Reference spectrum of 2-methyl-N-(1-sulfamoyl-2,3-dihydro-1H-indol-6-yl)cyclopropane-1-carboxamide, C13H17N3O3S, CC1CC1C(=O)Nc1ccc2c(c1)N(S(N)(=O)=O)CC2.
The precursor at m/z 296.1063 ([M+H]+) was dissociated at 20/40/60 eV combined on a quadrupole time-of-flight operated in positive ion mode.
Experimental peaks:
77.039 6
79.055 8
83.050 10
89.039 2
106.066 38
116.051 7
117.056 5
131.061 6
132.069 2
133.077 92
214.064 2
215.118 100
296.107 35
